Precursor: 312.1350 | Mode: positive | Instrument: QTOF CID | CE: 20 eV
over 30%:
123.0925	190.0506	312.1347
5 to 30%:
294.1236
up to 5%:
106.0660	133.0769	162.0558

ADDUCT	[M+H]+
FORMULA	C17H17N3O3
SMILES	Cc1cccc(CNC(=O)Cc2nc(-c3ccco3)oc2C)n1
NAME	2-[2-(furan-2-yl)-5-methyl-1,3-oxazol-4-yl]-N-[(6-methylpyridin-2-yl)methyl]acetamide
